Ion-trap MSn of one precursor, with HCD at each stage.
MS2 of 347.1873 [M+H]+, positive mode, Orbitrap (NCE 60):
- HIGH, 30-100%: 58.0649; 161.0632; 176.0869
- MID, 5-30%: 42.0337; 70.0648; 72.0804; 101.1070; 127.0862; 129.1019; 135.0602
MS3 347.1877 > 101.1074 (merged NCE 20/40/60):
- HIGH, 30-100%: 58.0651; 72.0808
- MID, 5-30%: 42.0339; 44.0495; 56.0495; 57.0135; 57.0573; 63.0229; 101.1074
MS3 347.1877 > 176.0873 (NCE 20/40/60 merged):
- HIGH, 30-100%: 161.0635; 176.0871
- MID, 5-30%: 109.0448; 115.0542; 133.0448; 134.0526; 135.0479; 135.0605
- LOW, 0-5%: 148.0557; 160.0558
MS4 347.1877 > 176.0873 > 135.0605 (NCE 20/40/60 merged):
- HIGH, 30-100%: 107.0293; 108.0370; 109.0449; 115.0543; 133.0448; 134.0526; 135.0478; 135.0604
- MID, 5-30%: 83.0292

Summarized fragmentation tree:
C18H24FN4O2+ -(C13H11FN2O2)-> C5H13N2+
C18H24FN4O2+ -(C7H13N3O2)-> C11H11FN+ -(C2H3N)-> C9H8F+
{"formula": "C18H23FN4O2", "smiles": "CC1CN(C(=O)NCCc2cn(C)c3cc(F)ccc23)CC(=O)N1C"}
